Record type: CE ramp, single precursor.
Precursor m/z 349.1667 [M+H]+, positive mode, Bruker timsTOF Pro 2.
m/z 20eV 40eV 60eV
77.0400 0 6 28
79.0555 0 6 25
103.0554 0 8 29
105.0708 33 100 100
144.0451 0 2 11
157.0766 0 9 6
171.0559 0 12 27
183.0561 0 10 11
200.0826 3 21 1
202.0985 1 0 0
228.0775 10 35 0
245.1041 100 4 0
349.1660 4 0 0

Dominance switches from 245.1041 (C12H13N4O2+) to 105.0708 (C8H9+) across the collision energy range.
Fragments	245.1041 C12H13N4O2+; 228.0775 C12H10N3O2+; 200.0826 C11H10N3O+; 183.0561 C11H7N2O+; 171.0559 C10H7N2O+; 144.0451 C9H6NO+; 105.0708 C8H9+; 103.0554 C8H7+
Formula	C20H20N4O2
Smiles	CC(NC(=O)Cn1cc(C(N)=O)c(-c2ccccc2)n1)c1ccccc1
